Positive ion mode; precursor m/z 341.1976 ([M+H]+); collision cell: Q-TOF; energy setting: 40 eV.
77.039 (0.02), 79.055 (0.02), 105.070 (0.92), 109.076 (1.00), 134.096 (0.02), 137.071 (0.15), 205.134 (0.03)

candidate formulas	C19H24N4O2 (+1.2 ppm), C14H30FN2O4P (-7.1 ppm), C17H34Cl2O2 (-9.6 ppm); 38 CHNOPSFCl formulas within 10 ppm
formula	C19H24N4O2
diagnostic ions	77.039 = phenyl
smiles	Cc1ccc(CN2CCC(NC(=O)Cc3c(C)n[nH]c3C)C2=O)cc1
name	2-(3,5-dimethyl-1H-pyrazol-4-yl)-N-{1-[(4-methylphenyl)methyl]-2-oxopyrrolidin-3-yl}acetamide
